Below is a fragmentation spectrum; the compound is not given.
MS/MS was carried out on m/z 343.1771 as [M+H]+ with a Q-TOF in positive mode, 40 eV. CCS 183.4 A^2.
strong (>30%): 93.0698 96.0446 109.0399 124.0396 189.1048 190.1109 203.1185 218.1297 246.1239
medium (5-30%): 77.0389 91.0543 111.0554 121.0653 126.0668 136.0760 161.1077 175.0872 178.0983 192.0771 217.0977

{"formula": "C18H22N4O3", "groups": "amide, pyrrolidine", "smiles": "Cc1nc(C)c(C(=O)N2CC3CCCC3(c3nnc(C4CC4)o3)C2)o1"}
